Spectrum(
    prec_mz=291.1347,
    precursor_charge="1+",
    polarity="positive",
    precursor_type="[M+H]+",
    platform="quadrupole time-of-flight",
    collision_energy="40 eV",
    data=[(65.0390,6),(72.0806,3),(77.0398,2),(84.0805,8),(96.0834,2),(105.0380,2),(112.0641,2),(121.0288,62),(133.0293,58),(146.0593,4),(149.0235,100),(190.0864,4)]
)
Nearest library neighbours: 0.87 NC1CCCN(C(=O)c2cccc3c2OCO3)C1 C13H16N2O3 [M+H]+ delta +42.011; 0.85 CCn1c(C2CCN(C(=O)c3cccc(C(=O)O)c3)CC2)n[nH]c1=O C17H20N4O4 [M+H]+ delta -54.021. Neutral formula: C15H18N2O4. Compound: 3-(4-ethyl-3-oxo-1,4-diazepane-1-carbonyl)benzoic acid. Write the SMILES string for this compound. CCN1CCCN(C(=O)c2cccc(C(=O)O)c2)CC1=O.
